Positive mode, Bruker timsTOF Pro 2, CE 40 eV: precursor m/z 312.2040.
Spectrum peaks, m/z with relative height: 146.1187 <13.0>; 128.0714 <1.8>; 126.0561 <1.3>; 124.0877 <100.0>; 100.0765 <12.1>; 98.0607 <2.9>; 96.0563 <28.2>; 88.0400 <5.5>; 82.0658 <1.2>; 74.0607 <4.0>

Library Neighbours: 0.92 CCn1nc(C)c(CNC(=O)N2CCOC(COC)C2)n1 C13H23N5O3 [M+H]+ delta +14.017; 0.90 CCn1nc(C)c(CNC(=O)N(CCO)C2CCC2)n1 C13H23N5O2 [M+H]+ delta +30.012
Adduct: [M+H]+
Formula: C14H25N5O3
Fragments: 146.1187 C7H16NO2+; 124.0877 C6H10N3+; 96.0563 C4H6N3+
Groups: urea; morpholine
Smiles: CCOCC1CN(C(=O)NCc2nn(CC)nc2C)CCO1
